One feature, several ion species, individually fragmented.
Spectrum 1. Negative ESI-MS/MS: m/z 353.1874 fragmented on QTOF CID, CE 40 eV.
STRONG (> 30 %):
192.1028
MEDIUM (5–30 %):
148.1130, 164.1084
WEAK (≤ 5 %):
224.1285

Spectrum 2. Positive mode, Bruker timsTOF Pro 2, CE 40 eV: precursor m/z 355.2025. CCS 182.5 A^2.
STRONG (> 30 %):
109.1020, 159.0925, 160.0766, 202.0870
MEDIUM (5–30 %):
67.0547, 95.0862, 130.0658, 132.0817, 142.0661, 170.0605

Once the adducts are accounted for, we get 354.1947 from 353.1874 as [M-H]-, 354.1952 from 355.2025 as [M+H]+.
1. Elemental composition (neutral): C21H26N2O3
2. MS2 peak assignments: from the [M+H]+ precursor, 202.0870 C12H12NO2+, 160.0766 C10H10NO+, 159.0925 C10H11N2+, 132.0817 C9H10N+, 109.1020 C8H13+
3. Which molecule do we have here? methyl (2R)-2-(2-{bicyclo[2.2.1]heptan-2-yl}acetamido)-3-(1H-indol-3-yl)propanoate
4. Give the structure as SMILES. c12ccccc1c(CC(NC(=O)CC1CC3CCC1C3)C(=O)OC)c[nH]2
